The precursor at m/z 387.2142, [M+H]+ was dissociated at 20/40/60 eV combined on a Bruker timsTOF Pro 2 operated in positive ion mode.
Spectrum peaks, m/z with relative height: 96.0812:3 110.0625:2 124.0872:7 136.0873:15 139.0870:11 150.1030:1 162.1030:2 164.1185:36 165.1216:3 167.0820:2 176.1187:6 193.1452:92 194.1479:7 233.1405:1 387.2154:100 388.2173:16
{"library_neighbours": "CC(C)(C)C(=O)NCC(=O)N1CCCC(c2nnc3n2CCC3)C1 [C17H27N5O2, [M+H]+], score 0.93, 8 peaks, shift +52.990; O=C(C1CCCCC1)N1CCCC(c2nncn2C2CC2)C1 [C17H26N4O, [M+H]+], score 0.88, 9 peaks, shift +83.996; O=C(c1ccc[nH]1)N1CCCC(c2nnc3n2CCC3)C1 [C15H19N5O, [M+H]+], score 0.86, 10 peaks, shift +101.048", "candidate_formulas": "C16H35O8P (-0.1 ppm), C19H26N6O3 (+0.7 ppm), C19H34N2O2S2 (+2.0 ppm), C14H35ClN6S2 (+4.2 ppm), C17H36Cl2N2O3 (-8.7 ppm); 74 CHNOPSFCl formulas within 10 ppm", "formula": "C19H26N6O3", "fragments": "193.1452 C10H17N4+; 176.1187 C10H14N3+; 164.1185 C9H14N3+; 139.0870 C7H11N2O+; 136.0873 C7H10N3+; 124.0872 C6H10N3+", "groups": "amide, imide, urea, piperidine", "smiles": "O=C(CN1C(=O)NC2(CCCC2)C1=O)N1CCCC(c2nnc3n2CCC3)C1"}
